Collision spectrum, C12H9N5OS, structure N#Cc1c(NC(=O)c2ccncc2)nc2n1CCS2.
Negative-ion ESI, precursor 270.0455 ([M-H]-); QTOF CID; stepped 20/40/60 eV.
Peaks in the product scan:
[104.013 53] <C6H2NO->,
[146.036 64] <C7H4N3O->,
[210.043 482] <C10H4N5O->,
[224.058 167] <C11H6N5O->,
[242.015 999] <C10H4N5OS->,
[270.046 992] <C12H8N5OS->
